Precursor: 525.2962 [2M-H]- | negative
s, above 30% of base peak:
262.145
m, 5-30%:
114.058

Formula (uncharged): C15H21NO3. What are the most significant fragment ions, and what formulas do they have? 262.145 C15H20NO3-; 114.058 C5H8NO2-. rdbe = 6. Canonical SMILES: COc1ccc(C2CCN(CCCC(=O)O)C2)cc1. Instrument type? Bruker timsTOF Pro 2. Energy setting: 60 eV. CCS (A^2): 227.6.
